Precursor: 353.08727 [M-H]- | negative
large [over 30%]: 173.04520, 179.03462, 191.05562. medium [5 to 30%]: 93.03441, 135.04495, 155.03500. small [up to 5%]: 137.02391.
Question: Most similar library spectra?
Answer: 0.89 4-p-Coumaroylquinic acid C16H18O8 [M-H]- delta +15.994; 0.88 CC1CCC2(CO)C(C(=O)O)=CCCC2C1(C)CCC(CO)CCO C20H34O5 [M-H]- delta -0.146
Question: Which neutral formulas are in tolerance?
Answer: C17H17ClF2N2O2 (-0.3 ppm), C16H18O9 (-1.5 ppm), C15H13F3N4O3 (+1.6 ppm), C13H15F5N4S (+2.2 ppm); 56 CHNOPSFCl formulas within 5 ppm
Question: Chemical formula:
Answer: C16H18O9
Question: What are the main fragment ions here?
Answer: 191.05562 C7H11O6-; 179.03462 C9H7O4-; 173.04520 C7H9O5-; 155.03500 C7H7O4-; 135.04495 C8H7O2-
Question: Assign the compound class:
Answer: Alcohols and polyols
Question: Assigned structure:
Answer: O=C(C=Cc1ccc(O)c(O)c1)OC1C(O)CC(O)(C(=O)O)CC1O
Question: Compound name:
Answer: Cryptochlorogenic acid
Question: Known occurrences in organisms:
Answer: Prunus domestica, Morus alba, Cynara cardunculus and others
Question: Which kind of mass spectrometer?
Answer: Orbitrap ID-X
Question: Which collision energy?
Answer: NCE 30
